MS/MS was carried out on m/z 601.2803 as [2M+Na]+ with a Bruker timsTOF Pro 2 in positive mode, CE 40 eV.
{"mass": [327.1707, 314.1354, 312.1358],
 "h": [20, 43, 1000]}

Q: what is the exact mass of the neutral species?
289.1460
Formula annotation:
C12H23N3O3S
